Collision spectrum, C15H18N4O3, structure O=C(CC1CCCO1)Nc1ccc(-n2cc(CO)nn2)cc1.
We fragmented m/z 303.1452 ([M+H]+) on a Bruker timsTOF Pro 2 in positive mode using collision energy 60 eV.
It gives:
[
71.050; 219 C4H7O+,
89.039; 571,
91.055; 336,
101.040; 153,
116.050; 999 C8H6N+,
118.066; 397 C8H8N+,
128.050; 533 C9H6N+,
143.061; 898 C9H7N2+,
145.077; 577
]
